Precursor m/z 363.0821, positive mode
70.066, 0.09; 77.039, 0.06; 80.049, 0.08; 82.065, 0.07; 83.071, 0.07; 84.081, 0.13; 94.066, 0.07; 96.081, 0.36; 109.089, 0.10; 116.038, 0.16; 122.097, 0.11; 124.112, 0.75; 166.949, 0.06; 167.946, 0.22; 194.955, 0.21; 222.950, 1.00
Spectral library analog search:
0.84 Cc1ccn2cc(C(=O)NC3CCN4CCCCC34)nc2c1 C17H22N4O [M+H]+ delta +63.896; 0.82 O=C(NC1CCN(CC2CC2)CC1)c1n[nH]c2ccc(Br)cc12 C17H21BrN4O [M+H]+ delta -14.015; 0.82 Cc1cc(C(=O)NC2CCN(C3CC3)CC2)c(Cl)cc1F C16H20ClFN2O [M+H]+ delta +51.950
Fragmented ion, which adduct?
[M+H]+
Chemical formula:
C16H19BrN4O
Q: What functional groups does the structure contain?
amide; tertiary amine; benzene ring; piperidine; pyrazole; aryl bromide
What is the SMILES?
O=C(NC1CCN(C2CC2)CC1)c1n[nH]c2ccc(Br)cc12
Instrument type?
Bruker timsTOF Pro 2
CE:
60 eV
Collision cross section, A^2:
178.2
